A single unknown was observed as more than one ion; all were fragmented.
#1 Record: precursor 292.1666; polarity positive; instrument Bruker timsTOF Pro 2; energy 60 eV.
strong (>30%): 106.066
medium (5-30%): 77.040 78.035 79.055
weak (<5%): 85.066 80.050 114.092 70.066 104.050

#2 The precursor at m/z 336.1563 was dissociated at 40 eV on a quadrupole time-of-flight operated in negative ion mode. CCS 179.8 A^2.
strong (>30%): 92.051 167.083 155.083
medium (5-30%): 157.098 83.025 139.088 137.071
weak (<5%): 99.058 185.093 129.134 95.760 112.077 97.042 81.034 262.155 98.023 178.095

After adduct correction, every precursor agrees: 291.1593 from 292.1666 as [M+H]+, 291.1581 from 336.1563 as [M+HCOO]-.
{"formula": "C15H21N3O3", "fragments": "from the [M+HCOO]- precursor, 167.083 C8H11N2O2-, 157.098 C7H13N2O2-, 155.083 C7H11N2O2-, 92.051 C6H6N-, 83.025 C3H3N2O-", "smiles": "O=C(CN1CCCCC(O)C1=O)NCCc1ccncc1", "name": "2-(3-hydroxy-2-oxoazepan-1-yl)-N-[2-(pyridin-4-yl)ethyl]acetamide"}
